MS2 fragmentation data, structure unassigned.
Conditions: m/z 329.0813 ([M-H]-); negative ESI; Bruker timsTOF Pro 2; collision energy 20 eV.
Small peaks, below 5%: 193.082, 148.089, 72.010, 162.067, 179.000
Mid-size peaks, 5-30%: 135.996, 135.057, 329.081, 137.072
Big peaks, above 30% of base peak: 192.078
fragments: 192.078 C9H10N3O2-; 137.072 C7H9N2O-; 135.996 C7H3ClN-; 135.057 C7H7N2O-
formula: C16H15ClN4O2
rdbe: 11
smiles: N#Cc1ccc(Cl)c(C(=O)NCC2CCOC2c2cn[nH]c2)c1
